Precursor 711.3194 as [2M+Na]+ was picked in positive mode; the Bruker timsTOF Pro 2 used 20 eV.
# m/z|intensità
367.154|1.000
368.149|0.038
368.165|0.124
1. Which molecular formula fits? C18H21FN4O2
2. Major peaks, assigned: 367.154 C18H21FN4NaO2+
